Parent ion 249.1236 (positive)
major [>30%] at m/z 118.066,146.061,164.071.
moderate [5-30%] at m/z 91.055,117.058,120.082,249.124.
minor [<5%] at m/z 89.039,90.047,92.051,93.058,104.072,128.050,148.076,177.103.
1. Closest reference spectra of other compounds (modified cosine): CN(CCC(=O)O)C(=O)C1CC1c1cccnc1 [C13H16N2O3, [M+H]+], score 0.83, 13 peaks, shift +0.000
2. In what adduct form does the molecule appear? [M+H]+
3. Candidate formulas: C13H16N2O3 (+0.9 ppm), C8H17ClN6O (+4.4 ppm), C11H13FN6 (-9.1 ppm); 10 CHNOPSFCl formulas within 10 ppm
4. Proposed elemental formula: C13H16N2O3
5. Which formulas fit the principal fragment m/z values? 146.061 C9H8NO+; 120.082 C8H10N+; 118.066 C8H8N+; 117.058 C8H7N+; 91.055 C7H7+
6. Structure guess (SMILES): C(=O)(O)C(C)N(C)C(=O)C1CC1c1cccnc1
7. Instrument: Bruker timsTOF Pro 2
8. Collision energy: 20/40/60 eV combined
9. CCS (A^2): 162.9
